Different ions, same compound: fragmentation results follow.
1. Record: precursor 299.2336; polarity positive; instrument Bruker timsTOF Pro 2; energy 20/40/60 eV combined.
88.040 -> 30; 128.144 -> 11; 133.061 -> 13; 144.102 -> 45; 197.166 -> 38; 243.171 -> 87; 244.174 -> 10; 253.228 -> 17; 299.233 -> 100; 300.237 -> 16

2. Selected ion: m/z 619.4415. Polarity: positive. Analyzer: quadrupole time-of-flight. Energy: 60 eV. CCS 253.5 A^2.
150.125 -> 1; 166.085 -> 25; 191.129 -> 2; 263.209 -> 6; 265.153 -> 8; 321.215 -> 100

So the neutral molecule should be 298.2263 from 299.2336 as [M+H]+; 298.2261 from 619.4415 as [2M+Na]+.
Empirical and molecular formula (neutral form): C16H30N2O3. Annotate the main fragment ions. from the [M+H]+ precursor, 253.228 C15H29N2O+; 243.171 C12H23N2O3+; 197.166 C11H21N2O+; 144.102 C7H14NO2+; 88.040 C3H6NO2+. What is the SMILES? C(C)(CC)N(CC(=O)O)CC(=O)NC1CCCC(C)C1C.
